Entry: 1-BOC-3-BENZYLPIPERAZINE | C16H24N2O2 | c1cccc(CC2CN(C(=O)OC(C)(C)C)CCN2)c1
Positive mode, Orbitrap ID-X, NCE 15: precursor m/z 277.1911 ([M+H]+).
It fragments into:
	57.0698 = 5% = C4H9+
	177.1386 = 89% = C11H17N2+
	221.1286 = 100% = C12H17N2O2+
